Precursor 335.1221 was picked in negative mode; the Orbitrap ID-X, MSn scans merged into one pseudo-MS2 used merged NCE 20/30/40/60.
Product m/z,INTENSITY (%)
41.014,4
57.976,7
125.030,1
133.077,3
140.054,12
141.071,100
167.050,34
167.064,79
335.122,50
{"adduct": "[M-H]-", "formula": "C20H20N2OS", "smiles": "c1(NC(=O)Cc2cccc3ccccc23)nc2c(s1)CC(C)CC2"}
